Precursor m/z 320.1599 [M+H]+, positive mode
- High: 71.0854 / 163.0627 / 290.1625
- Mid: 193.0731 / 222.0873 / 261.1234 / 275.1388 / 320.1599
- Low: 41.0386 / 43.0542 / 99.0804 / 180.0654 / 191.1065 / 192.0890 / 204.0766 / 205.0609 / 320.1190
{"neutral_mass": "319.1532", "formula": "C16H21N3O4", "precursor_ion": "C16H22N3O4+", "fragments": "222.0873 C10H12N3O3+, 205.0609 C10H9N2O3+, 71.0854 C5H11+", "rdbe": "8", "smiles": "CCC(CC)C(=O)Nc1nonc1-c1ccc(OC)c(OC)c1", "instrument": "Orbitrap ID-X", "collision_energy": "NCE 20"}
